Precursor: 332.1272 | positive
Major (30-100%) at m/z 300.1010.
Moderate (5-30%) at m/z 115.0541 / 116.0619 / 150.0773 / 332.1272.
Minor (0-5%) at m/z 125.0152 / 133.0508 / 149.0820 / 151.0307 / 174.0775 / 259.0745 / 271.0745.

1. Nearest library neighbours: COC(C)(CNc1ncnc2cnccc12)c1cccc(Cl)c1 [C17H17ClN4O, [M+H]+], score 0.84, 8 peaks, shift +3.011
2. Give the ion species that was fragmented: [M+H]+
3. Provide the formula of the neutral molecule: C16H18ClN5O
4. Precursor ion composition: C16H19ClN5O+
5. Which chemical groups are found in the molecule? methoxy, benzene ring, pyrazole, pyrimidine, aryl chloride
6. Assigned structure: COC(C)(CNc1ncnc2c1cnn2C)c1cccc(Cl)c1
7. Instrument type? Orbitrap ID-X
8. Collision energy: merged NCE 20/30/60
